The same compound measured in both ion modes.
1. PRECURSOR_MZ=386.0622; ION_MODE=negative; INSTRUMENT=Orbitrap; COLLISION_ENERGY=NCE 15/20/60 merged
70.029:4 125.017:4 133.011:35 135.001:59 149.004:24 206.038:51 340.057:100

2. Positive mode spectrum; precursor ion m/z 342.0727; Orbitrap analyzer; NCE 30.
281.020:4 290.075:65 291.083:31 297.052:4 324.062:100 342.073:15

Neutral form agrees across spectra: 341.0640 from 386.0622 as [M+HCOO]-; 341.0654 from 342.0727 as [M+H]+.
FORMULA: C17H15N3OS2
FRAGMENTS: from the [M+H]+ precursor, 324.062 C17H14N3S2+
SMILES: CC(O)(CNc1nc2cnccc2s1)c1cc2ccccc2s1
